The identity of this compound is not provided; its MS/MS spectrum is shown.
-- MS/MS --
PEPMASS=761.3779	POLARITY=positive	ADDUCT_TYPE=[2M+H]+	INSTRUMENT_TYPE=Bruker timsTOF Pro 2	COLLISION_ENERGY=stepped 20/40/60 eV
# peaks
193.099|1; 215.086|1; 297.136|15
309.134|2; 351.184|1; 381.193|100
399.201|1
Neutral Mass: 380.1848
Precursor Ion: C42H49N8O6+
Fragments: 381.193 C21H25N4O3+; 297.136 C16H17N4O2+
Formula: C21H24N4O3
Rdbe: 12
Groups: amide, benzene ring, pyrazole
Smiles: Cc1coc(-c2ccc(C)c(NC(=O)c3cnn(C4CCOCC4)c3C)c2)n1
